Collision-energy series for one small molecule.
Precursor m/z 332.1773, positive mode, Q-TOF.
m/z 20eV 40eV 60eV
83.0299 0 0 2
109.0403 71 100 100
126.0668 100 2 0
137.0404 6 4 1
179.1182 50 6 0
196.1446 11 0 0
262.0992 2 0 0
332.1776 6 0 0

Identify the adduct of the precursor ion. [M+H]+
Give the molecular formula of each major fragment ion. 196.1446 C10H18N3O+, 179.1182 C10H15N2O+
Formula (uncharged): C18H22FN3O2
Connectivity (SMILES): c1(C(=O)NC2COc3cccc(F)c32)cc(C)n(C(CC)CC)n1
